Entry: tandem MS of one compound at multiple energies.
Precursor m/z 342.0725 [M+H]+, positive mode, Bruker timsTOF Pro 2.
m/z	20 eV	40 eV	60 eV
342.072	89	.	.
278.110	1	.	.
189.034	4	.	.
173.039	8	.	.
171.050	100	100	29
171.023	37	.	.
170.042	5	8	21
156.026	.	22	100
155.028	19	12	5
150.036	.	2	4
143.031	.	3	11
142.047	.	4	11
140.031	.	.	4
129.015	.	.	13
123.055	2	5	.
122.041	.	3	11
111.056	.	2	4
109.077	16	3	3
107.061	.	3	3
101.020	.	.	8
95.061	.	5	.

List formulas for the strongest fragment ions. 170.042 C8H6F2NO+, 156.026 C7H4F2NO+, 143.031 C7H5F2O+, 142.047 C7H6F2N+, 129.015 C6H3F2O+. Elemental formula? C14H13F2N3O3S. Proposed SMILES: O=S(=O)(c1cnc2n1CCC2)N1CCOc2c1ccc(F)c2F.
